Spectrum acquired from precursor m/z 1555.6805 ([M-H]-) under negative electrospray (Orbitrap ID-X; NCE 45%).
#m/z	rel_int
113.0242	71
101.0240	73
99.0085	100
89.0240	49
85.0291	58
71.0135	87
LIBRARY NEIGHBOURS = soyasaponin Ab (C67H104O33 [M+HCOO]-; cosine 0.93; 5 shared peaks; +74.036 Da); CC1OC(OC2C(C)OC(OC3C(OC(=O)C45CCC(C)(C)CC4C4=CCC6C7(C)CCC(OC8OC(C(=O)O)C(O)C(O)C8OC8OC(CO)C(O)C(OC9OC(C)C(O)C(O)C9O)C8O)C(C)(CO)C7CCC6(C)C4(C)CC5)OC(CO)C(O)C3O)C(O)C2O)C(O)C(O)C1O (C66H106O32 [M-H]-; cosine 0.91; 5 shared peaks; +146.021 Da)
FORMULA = C71H112O37
FRAGMENTS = 113.0242 C5H5O3-, 101.0240 C4H5O3-, 99.0085 C4H3O3-, 85.0291 C4H5O2-, 71.0135 C3H3O2-
RDBE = 16
NP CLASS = Terpenoids > Triterpenoids
SMILES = CC1OC(OC2C(C)OC(OC(=O)C34CCC(C)(C)CC3C3=CCC5C6(C)CCC(OC7OC(C(=O)O)C(O)C(O)C7OC7OC(CO)C(O)C(O)C7O)C(C)(C=O)C6CCC5(C)C3(C)CC4O)C(OC3OC(C)C(OC4OCC(O)C(OC5OC(CO)C(O)C(O)C5O)C4O)C(O)C3O)C2O)C(O)C(O)C1O
REPORTED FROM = Gypsophila vaccaria
